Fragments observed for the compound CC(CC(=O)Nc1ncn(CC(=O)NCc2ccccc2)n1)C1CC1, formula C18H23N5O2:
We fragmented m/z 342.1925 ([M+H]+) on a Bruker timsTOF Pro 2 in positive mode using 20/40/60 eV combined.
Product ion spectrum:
"m/z (Th)","Relative"
"85.051","0.023"
"91.055","1.000"
"97.051","0.022"
"107.050","0.031"
"111.081","0.045"
"232.119","0.185"
"258.099","0.121"
"324.181","0.049"
"342.193","0.582"
Ion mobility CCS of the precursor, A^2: 195.3
